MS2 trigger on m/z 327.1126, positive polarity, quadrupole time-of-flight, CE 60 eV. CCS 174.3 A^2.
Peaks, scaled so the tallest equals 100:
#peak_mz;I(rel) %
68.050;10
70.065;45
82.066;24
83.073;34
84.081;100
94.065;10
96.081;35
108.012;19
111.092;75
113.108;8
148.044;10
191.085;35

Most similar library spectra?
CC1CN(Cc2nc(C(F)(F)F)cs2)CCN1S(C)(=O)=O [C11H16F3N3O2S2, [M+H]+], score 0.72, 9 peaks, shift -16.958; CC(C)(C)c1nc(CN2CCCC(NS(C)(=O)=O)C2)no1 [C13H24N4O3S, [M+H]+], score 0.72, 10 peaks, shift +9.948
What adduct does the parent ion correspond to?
[M+H]+
Neutral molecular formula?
C13H18N4O4S
Main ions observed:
191.085 C7H15N2O2S+, 111.092 C6H11N2+, 108.012 C2H6NO2S+, 96.081 C6H10N+, 84.081 C5H10N+, 83.073 C5H9N+, 82.066 C5H8N+, 70.065 C4H8N+
Anyone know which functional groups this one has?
tertiary amine, sulfonamide, piperidine, furan
Proposed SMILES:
CS(=O)(=O)NC1CCCN(Cc2nc(-c3ccco3)no2)C1
Structure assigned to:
N-(1-{[3-(furan-2-yl)-1,2,4-oxadiazol-5-yl]methyl}piperidin-3-yl)methanesulfonamide
